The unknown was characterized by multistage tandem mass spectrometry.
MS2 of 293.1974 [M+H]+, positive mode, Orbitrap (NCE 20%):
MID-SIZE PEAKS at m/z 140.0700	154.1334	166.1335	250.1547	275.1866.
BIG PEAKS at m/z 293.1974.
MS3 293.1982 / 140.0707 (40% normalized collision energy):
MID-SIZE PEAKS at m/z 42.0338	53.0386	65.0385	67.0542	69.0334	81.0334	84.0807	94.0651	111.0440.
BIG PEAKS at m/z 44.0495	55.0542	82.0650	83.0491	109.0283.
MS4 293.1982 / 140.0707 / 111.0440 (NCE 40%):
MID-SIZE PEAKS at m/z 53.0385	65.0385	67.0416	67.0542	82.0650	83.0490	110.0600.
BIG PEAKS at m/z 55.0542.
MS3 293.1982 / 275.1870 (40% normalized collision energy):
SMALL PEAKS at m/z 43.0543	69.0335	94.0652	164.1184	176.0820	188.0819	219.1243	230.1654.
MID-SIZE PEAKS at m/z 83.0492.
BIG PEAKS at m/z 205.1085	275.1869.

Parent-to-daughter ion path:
C15H25N4O2+, minus C8H15N3 gives C7H10NO2+, minus CH3N gives C6H7O2+
C15H25N4O2+, minus H2O gives C15H23N4O+
Formula: C15H24N4O2
Smiles: CC(C)CCn1ccc(NC(=O)C23CNCC2COC3)n1
